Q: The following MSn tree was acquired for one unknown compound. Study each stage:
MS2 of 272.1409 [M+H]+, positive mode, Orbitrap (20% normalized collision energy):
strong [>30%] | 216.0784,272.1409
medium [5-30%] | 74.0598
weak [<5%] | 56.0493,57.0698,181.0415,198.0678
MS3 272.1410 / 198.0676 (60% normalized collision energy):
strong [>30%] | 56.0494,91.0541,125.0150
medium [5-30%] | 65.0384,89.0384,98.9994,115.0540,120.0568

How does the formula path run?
C14H23ClNO2+, minus C4H10O gives C10H13ClNO+
Proposed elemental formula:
C14H22ClNO2
What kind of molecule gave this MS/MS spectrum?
Benzenoids / Phenol ethers
SMILES:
Cc1ccc(Cl)c(OCC(O)CNC(C)(C)C)c1
What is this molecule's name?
Bupranolol
